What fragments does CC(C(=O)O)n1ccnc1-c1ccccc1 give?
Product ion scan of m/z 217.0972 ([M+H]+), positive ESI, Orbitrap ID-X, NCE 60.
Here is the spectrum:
42.034	9
91.054	14
95.049	5
97.007	5
104.049	34
117.057	22
118.065	9
130.065	3
144.068	19	C9H8N2+
145.076	100	C9H9N2+
157.076	2	C10H9N2+
171.091	12	C11H11N2+
